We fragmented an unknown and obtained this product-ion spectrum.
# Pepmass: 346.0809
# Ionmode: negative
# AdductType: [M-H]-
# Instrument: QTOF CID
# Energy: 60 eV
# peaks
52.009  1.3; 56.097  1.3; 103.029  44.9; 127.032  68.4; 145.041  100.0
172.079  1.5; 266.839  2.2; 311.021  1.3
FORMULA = C17H12F3N3O2
GROUPS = amide, benzene ring, pyridine, trifluoromethyl
SMILES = O=C(NC(c1ccccc1)C(F)(F)F)c1cc(-c2cccnc2)on1
